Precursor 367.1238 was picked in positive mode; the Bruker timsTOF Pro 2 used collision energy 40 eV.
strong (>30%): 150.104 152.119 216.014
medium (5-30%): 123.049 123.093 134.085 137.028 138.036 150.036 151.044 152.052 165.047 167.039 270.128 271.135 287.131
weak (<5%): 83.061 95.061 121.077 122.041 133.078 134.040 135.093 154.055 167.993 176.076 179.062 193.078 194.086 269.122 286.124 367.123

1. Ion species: [M+H]+
2. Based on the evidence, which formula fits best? C16H19FN4O3S
3. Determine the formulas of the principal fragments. 287.131 C15H16FN4O+, 271.135 C15H16FN4+, 216.014 C8H7FNO3S+, 167.993 C7H3FNOS+, 152.052 C8H7FNO+, 138.036 C7H5FNO+, 122.041 C7H5FN+, 95.061 C5H7N2+
4. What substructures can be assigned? amide, aniline nitrogen, sulfonamide, benzene ring, piperidine, pyrazole, aryl fluoride
5. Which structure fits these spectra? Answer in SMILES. CS(=O)(=O)Nc1ccc(F)cc1C(=O)N1CCCC(c2ccn[nH]2)C1
